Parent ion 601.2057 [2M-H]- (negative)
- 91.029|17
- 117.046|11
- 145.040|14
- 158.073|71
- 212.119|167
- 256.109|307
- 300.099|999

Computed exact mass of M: 301.1063
Proposed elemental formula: C15H15N3O4
Which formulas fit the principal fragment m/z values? 300.099 C15H14N3O4-; 256.109 C14H14N3O2-; 212.119 C13H14N3-; 158.073 C9H8N3-
Structure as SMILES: O=C(O)C1CCCN(C(=O)c2cnc3ccccn3c2=O)C1
MS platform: Bruker timsTOF Pro 2
Energy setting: 40 eV
CCS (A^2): 226.1
